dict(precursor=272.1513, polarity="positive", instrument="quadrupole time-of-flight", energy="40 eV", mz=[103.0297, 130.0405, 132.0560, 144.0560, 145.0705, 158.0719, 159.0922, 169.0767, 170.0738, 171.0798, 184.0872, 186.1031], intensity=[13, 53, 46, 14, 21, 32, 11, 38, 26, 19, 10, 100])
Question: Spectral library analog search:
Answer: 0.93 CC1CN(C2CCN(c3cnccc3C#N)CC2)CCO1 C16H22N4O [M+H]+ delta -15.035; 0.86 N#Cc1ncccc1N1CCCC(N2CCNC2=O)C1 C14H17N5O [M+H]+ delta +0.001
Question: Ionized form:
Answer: [M+H]+
Question: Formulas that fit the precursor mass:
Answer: C6H19ClFN9 (+1.6 ppm), C14H17N5O (+2.6 ppm), C9H23FN3O3P (-7.7 ppm), C11H21N5OS (-9.8 ppm); 14 CHNOPSFCl formulas within 10 ppm
Question: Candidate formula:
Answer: C14H17N5O
Question: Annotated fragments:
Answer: 186.1031 C11H12N3+, 132.0560 C7H6N3+, 130.0405 C7H4N3+
Question: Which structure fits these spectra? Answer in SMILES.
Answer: N#Cc1ccncc1N1CCCC(N2CCNC2=O)C1
